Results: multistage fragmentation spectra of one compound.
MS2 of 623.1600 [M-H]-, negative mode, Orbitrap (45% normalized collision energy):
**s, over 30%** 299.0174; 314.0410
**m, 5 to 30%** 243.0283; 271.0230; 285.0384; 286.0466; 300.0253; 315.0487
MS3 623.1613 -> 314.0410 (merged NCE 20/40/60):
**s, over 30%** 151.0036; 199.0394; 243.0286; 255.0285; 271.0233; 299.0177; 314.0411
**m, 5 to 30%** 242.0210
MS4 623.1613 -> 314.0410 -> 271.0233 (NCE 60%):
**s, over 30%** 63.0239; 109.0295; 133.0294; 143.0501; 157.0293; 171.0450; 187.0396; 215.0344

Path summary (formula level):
C28H31O16- -(C12H21O9)-> C16H10O7- -(C2H3O)-> C14H7O6-
- What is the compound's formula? C28H32O16
- Which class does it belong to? Phenylpropanoids and polyketides > Flavonoids > Flavonoid glycosides
- Pathway, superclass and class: Shikimates and Phenylpropanoids; Flavonoids; Flavonols
- Compound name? Isorhamnetin 3-neohesperidoside
- Structure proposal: COc1cc(-c2oc3cc(O)cc(O)c3c(=O)c2OC2OC(CO)C(O)C(O)C2OC2OC(C)C(O)C(O)C2O)ccc1O
- Known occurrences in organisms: Calendula officinalis, Zea mays
